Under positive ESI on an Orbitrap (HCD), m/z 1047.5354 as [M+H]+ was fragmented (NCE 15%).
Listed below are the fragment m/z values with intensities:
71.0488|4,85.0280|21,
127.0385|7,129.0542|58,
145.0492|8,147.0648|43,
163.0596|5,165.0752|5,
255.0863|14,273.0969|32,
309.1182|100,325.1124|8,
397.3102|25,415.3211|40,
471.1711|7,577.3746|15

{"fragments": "415.3211 C27H43O3+; 397.3102 C27H41O2+; 325.1124 C12H21O10+; 309.1182 C12H21O9+; 147.0648 C6H11O4+; 145.0492 C6H9O4+; 129.0542 C6H9O3+; 85.0280 C4H5O2+", "formula": "C51H82O22", "rdbe": "11", "class": "Lipids and lipid-like molecules / Steroids and steroid derivatives", "np_class": "Terpenoids / Steroids / Spirostane steroids", "smiles": "CC1CCC2(OC1)OC1CC3C4CC=C5CC(OC6OC(CO)C(OC7OC(CO)C(O)C(OC8OC(CO)C(O)C(O)C8O)C7O)C(O)C6OC6OC(C)C(O)C(O)C6O)CCC5(C)C4CCC3(C)C1C2C", "name": "Zingiberen newsaponin"}
